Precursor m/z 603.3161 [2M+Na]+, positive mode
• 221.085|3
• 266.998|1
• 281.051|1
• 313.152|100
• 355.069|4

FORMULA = C16H22N2O3
PRECURSOR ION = C32H44N4NaO6+
INSTRUMENT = Bruker timsTOF Pro 2
COLLISION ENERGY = 40 eV
CCS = 230.3
